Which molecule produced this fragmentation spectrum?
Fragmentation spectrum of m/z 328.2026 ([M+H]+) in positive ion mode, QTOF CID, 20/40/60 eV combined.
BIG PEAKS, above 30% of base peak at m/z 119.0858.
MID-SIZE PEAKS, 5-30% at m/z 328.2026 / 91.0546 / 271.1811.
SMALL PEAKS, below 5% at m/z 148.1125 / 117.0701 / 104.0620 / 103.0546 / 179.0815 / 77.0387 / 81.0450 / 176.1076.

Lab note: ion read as [M+H]+, so M = 328.2026 - 1.0073 = 327.1953 Da.
Mass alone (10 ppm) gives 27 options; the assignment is C19H25N3O2, error +2.0 ppm, RDBE 9.
Product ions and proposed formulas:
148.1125 C10H14N+, loss of C9H12N2O2
119.0858 C9H11+, loss of C10H15N3O2
117.0701 C9H9+, loss of C10H17N3O2
91.0546 C7H7+, loss of C12H19N3O2; benzyl/tropylium
The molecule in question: (2R,3R)-N-[(2,3-dimethylphenyl)methyl]-N-methyl-2-(1H-pyrazol-4-yl)oxane-3-carboxamide (C19H25N3O2), SMILES Cc1cccc(CN(C)C(=O)C2CCCOC2c2cn[nH]c2)c1C.
